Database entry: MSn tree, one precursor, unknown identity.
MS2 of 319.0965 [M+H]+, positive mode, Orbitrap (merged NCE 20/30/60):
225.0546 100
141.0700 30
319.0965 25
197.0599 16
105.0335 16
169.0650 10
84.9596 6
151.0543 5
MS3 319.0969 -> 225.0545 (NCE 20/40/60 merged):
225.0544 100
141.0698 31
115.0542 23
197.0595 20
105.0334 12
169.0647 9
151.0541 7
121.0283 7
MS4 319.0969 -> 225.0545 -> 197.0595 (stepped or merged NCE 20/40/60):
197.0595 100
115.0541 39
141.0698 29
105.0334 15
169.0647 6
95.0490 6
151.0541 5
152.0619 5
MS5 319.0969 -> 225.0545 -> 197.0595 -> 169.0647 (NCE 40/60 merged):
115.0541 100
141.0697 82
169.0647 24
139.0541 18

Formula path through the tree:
C20H15O4+ -(C6H6O)-> C14H9O3+ -(CO)-> C13H9O2+ -(CO)-> C12H9O+
Which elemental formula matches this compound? C20H14O4. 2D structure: O=C1OC(c2ccc(O)cc2)(c2ccc(O)cc2)c2ccccc21. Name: phenolphthalein.
